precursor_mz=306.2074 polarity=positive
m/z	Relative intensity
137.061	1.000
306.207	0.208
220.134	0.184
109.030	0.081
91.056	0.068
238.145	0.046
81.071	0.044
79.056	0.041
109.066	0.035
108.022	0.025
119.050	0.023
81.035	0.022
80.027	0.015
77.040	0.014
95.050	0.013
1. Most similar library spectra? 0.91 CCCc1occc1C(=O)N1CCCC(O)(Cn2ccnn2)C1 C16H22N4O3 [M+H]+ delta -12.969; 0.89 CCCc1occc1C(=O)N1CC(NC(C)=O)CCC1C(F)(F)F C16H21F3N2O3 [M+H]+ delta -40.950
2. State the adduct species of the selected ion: [M+H]+
3. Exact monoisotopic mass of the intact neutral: 305.1991
4. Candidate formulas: C11H27N7OS (+1.1 ppm), C18H27NO3 (+3.4 ppm), C16H24FN5 (-4.8 ppm), C12H28N5O2P (+6.8 ppm), C13H25F2N5O (-8.5 ppm); 10 CHNOPSFCl formulas within 10 ppm
5. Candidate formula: C18H27NO3
6. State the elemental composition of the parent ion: C18H28NO3+
7. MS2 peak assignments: 238.145 C13H20NO3+, 220.134 C13H18NO2+, 137.061 C8H9O2+, 109.066 C7H9O+, 109.030 C6H5O2+, 91.056 C7H7+, 81.071 C6H9+, 79.056 C6H7+
8. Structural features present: amide; piperidine; furan
9. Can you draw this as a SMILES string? CCCc1occc1C(=O)N1CCC(OC2CCCC2)CC1
10. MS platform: Bruker timsTOF Pro 2
11. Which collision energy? stepped 20/40/60 eV
12. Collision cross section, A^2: 178.2
